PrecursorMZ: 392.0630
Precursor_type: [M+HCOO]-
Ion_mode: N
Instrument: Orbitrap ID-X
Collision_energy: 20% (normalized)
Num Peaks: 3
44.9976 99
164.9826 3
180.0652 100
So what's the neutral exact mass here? 347.0650. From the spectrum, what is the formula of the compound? C17H17NO3S2. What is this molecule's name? N-(2-{[2,2'-bithiophene]-5-yl}-2-hydroxyethyl)-2,5-dimethylfuran-3-carboxamide. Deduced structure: Cc1cc(C(=O)NCC(O)c2ccc(-c3cccs3)s2)c(C)o1.
